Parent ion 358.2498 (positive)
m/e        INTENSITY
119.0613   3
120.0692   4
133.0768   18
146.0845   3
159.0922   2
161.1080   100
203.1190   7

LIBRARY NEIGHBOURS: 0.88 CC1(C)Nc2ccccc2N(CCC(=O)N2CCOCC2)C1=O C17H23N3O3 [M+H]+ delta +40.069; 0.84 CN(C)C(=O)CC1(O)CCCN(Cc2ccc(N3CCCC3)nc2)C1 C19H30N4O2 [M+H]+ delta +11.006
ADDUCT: [M+H]+
CANDIDATE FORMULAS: C16H34F3N3S (-0.1 ppm), C21H31N3O2 (+2.5 ppm), C16H29F2N7 (-7.6 ppm), C18H32F5N (-8.3 ppm); 21 CHNOPSFCl formulas within 10 ppm
FORMULA: C21H31N3O2
SMILES: CC(=O)N1CCCN(CC(=O)N(C)CC2CCCCC2)c2ccccc21
INSTRUMENT: Bruker timsTOF Pro 2
COLLISION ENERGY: 40 eV
CCS: 187.7
